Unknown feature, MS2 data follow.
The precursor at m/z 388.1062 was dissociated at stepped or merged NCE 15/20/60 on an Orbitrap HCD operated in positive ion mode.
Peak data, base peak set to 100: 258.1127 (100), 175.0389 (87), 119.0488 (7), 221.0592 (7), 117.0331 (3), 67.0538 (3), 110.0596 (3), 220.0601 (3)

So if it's [M+H]+, the molecule itself is 388.1062 - 1.0073 = 387.0989 Da.
71 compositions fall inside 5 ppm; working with C19H18ClN3O4 (+0.9 ppm; RDBE 12).
Which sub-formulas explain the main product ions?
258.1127 C15H16NO3+, loss of C4H3ClN2O
175.0389 C10H7O3+, loss of C9H12ClN3O
119.0488 C8H7O+, loss of C11H12ClN3O3
117.0331 C8H5O+, loss of C11H14ClN3O3
67.0538 C5H7+, loss of C14H12ClN3O4
The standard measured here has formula C19H18ClN3O4 and structure COc1cccc2cc(C(=O)N3CCCC(Oc4ncc(Cl)cn4)C3)oc12.
